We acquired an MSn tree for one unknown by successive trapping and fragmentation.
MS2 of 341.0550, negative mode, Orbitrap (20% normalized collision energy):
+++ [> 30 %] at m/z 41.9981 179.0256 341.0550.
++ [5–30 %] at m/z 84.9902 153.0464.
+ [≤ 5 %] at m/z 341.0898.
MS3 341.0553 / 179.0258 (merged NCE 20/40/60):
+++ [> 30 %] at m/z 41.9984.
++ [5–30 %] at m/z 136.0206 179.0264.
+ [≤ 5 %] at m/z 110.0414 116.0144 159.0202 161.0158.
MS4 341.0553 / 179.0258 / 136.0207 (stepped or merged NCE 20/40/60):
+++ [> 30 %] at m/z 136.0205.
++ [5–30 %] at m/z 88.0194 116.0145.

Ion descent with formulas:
C15H9F4N2O3-, minus C7H5F3O gives C8H4FN2O2-, minus CHNO gives C7H3FNO-
- Which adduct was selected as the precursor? [M-H]-
- Which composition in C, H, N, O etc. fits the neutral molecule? C15H10F4N2O3
- Any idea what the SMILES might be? Fc1ccc(NC(=O)c2ccccc2OC(F)(F)F)cc1C(N)=O
